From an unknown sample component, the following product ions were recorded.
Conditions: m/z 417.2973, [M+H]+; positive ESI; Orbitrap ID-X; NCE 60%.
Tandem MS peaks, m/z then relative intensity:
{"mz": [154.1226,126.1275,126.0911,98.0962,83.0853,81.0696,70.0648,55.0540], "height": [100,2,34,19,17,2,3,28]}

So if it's [M+H]+, the molecule itself is 417.2973 - 1.0073 = 416.2900 Da.
Candidate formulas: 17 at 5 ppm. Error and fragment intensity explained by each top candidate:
C22H36N6O2 +0.1 ppm, 100%
C22H44N2OS2 +1.2 ppm, 100%
C19H37FN6O3 -2.6 ppm, 100%
C21H40N2O6 +3.3 ppm, 100%
C20H41N4O3P -3.9 ppm, 100%
C22H36N6O2 and C21H40N2O6 explain the fragments about equally well. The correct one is C22H36N6O2 (+0.1 ppm, RDBE 8).
Interpreting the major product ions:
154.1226 C9H16NO+, loss of C13H21N5O
126.0911 C7H12NO+, loss of C15H25N5O
98.0962 C6H12N+, loss of C16H25N5O2
83.0853 C6H11+, loss of C16H26N6O2
55.0540 C4H7+, loss of C18H30N6O2
Interpreted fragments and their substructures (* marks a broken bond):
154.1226 *CCC(=O)N1CCCCCC1
126.0911 *C(=O)N1CCCCCC1
98.0962 *N1CCCCCC1
83.0853 *CCCCCC*
Confirmed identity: 1-{4-[3-(azepan-1-yl)-3-oxopropyl]-5-cyclopentyl-4H-1,2,4-triazol-3-yl}piperidine-4-carboxamide, C22H36N6O2, NC(=O)C1CCN(c2nnc(C3CCCC3)n2CCC(=O)N2CCCCCC2)CC1
